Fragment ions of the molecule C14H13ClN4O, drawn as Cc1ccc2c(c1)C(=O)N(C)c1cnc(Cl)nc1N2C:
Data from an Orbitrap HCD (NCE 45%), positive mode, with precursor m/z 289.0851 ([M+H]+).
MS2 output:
- mz=176.0705 int=5
- mz=185.0709 int=7
- mz=196.0868 int=18 (C12H10N3+)
- mz=214.0973 int=41
- mz=226.0974 int=14 (C13H12N3O+)
- mz=228.1129 int=5
- mz=232.0636 int=100 (C12H11ClN3+)
- mz=246.0427 int=6 (C12H9ClN3O+)
- mz=248.0582 int=8
- mz=253.1082 int=29 (C14H13N4O+)
- mz=260.0583 int=37 (C13H11ClN3O+)
- mz=261.0659 int=12 (C13H12ClN3O+)
- mz=262.0739 int=11 (C13H13ClN3O+)
- mz=274.0616 int=35 (C13H11ClN4O+)
- mz=289.0850 int=51 (C14H14ClN4O+)
